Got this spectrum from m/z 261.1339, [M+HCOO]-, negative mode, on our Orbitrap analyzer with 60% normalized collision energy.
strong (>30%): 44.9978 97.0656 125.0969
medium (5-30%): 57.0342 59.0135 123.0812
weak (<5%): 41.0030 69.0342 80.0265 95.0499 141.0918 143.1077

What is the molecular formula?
C11H20O4
Structure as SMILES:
CCCCCC(O)C1CC(CO)OC1=O
Identify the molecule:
3-(1-hydroxyhexyl)-5-(hydroxymethyl)oxolan-2-one
